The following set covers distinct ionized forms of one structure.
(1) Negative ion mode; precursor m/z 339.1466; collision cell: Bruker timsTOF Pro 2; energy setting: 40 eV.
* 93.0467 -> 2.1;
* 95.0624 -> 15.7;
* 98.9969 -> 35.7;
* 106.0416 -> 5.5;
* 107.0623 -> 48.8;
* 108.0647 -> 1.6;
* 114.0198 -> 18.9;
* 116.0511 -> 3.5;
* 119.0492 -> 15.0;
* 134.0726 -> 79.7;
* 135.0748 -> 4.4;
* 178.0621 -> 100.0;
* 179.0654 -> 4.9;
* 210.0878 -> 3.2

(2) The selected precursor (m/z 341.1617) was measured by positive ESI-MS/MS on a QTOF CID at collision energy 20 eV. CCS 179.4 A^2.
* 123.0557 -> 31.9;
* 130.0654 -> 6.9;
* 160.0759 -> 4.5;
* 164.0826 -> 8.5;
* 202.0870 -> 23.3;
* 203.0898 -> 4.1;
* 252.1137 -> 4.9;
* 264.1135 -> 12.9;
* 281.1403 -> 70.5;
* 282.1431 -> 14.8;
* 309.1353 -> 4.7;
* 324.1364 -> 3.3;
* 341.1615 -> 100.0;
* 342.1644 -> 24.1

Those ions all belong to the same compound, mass 340.1539 from 339.1466 as [M-H]-, 340.1544 from 341.1617 as [M+H]+.
1. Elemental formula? C18H20N4O3
2. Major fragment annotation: from the [M+H]+ precursor, 281.1403 C16H17N4O+, 264.1135 C16H14N3O+, 202.0870 C12H12NO2+, 164.0826 C8H10N3O+, 123.0557 C6H7N2O+
3. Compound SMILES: COC(=O)C(Cc1c[nH]c2ccccc12)NC(=O)c1cc(C)nn1C
4. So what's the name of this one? methyl 2-[(1,3-dimethyl-1H-pyrazol-5-yl)formamido]-3-(1H-indol-3-yl)propanoate
